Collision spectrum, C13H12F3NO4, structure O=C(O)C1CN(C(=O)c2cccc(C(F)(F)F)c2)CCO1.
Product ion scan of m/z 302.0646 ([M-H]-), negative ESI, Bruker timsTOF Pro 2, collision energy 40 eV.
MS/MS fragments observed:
145.0267 999
188.0285 22
189.0163 75
189.0206 97
232.0504 36
232.0552 46
232.0600 110
Collision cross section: 164.3
